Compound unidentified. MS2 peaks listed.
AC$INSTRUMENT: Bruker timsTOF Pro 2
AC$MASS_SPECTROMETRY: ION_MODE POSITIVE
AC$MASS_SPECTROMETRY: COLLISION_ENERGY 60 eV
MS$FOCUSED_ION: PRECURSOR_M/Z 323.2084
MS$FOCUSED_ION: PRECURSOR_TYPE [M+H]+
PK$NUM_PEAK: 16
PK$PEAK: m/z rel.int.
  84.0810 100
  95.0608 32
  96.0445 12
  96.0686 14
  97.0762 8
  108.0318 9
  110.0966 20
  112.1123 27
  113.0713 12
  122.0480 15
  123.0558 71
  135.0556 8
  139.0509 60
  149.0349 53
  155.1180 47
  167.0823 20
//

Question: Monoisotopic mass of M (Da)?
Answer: 322.2005
Question: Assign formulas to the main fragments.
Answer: 155.1180 C8H15N2O+, 149.0349 C7H5N2O2+, 139.0509 C6H7N2O2+, 123.0558 C6H7N2O+, 84.0810 C5H10N+
Question: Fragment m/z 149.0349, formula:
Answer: C7H5N2O2+
Question: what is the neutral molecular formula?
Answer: C16H26N4O3
Question: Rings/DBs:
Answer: 6
Question: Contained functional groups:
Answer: ester, tertiary amine, urea, pyrrolidine
Question: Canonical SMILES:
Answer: Cn1cc(NC(=O)NCCCN2CCCC2)cc1C(=O)OCC
